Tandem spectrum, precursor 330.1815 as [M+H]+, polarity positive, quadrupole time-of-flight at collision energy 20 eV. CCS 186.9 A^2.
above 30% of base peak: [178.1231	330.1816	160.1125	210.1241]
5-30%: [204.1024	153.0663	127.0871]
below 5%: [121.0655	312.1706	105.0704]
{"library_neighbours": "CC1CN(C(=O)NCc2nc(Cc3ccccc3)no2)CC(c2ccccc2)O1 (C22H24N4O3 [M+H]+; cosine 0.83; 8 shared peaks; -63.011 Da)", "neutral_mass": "329.1739", "candidate_formulas": "C18H23N3O3 (+0.9 ppm), C11H29ClN5O2P (-1.6 ppm), C16H20FN7 (-6.7 ppm), C15H27N3O3S (-9.4 ppm), C10H24FN5O6 (+9.6 ppm); 35 CHNOPSFCl formulas within 10 ppm", "formula": "C18H23N3O3", "smiles": "N(C(=O)N1CC(C)OC(c2ccccc2)C1)c1cc(C(C)C)on1"}
